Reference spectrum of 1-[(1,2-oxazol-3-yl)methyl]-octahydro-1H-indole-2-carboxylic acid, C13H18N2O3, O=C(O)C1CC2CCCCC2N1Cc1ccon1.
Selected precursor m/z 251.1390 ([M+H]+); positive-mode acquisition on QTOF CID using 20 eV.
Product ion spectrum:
tall, 30-100%:
205.134 [C12H17N2O+] / 251.140 [C13H19N2O3+]
medium, 5-30%:
155.046 [C6H7N2O3+] / 182.118 [C10H16NO2+]
short, 0-5%:
125.072 [C6H9N2O+]
